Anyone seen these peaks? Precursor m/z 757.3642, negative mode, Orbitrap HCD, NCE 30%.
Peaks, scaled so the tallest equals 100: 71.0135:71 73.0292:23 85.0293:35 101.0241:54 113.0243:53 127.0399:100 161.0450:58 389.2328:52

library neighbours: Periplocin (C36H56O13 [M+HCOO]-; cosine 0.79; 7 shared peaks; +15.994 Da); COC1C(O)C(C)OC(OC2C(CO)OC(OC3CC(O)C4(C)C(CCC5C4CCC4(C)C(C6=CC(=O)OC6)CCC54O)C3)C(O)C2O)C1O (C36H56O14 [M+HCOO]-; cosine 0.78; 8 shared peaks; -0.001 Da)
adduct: [M+HCOO]-
formula: C36H56O14
fragments: 161.0450 C6H9O5-, 127.0399 C6H7O3-, 71.0135 C3H3O2-
diagnostic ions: 113.0243 = hexuronic-acid or hexose ring fragment
class: Steroid lactones
np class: Terpenoids > Steroids > Cardenolides
smiles: COC1C(O)C(OC2CC(O)C3(C)C(CCC4C3CCC3(C)C(C5=CC(=O)OC5)CCC43O)C2)OC(C)C1OC1OC(CO)C(O)C(O)C1O
name: Acobioside a
reported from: Acokanthera oblongifolia
